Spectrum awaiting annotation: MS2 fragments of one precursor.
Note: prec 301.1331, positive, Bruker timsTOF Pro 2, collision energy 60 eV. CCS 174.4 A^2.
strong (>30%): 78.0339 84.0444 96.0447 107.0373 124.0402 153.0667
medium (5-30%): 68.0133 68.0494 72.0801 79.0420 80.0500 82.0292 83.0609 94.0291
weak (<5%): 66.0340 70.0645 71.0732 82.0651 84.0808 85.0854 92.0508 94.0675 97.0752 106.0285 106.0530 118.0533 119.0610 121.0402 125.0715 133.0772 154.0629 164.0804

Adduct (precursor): [M+H]+. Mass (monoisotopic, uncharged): 300.1256. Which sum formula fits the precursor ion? C12H21N4O3S+. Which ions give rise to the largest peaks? 83.0609 C4H7N2+; 80.0500 C5H6N+; 79.0420 C5H5N+; 78.0339 C5H4N+; 72.0801 C4H10N+; 71.0732 C4H9N+; 68.0494 C4H6N+; 66.0340 C4H4N+. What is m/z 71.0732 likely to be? C4H9N+. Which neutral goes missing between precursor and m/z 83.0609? C8H14N2O3S. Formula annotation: C12H20N4O3S. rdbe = 5. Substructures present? amide; tertiary amine; sulfonamide. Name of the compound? 4-{[3-(dimethylamino)azetidin-1-yl]sulfonyl}-N,1-dimethyl-1H-pyrrole-2-carboxamide. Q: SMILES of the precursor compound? c1c(S(=O)(=O)N2CC(N(C)C)C2)cn(C)c1C(=O)NC.
